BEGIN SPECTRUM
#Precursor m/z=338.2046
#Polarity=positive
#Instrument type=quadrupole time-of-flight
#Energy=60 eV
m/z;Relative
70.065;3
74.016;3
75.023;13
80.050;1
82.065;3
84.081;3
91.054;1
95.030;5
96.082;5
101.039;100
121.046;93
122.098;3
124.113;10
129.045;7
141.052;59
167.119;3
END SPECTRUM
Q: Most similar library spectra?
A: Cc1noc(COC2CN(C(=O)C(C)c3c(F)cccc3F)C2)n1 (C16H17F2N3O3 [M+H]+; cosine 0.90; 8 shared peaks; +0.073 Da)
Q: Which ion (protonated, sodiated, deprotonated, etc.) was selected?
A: [M+H]+
Q: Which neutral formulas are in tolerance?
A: C18H25F2N3O (+2.2 ppm), C13H28FN5O2S (+7.6 ppm), C17H33ClFNS (-9.8 ppm); 22 CHNOPSFCl formulas within 10 ppm
Q: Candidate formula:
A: C18H25F2N3O
Q: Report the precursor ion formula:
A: C18H26F2N3O+
Q: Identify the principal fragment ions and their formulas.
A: 167.119 C9H15N2O+; 141.052 C8H7F2+; 124.113 C8H14N+; 96.082 C6H10N+; 75.023 C6H3+
Q: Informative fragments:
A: 84.081 = tetrahydropyridinium (piperidine type)
Q: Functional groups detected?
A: tertiary amine, urea, benzene ring, piperidine, aryl fluoride
Q: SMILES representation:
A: c1cc(F)cc(C(C)N(C)C(=O)NC2CCN(C3CC3)CC2)c1F
Q: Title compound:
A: 3-(1-cyclopropylpiperidin-4-yl)-1-[1-(2,5-difluorophenyl)ethyl]-1-methylurea
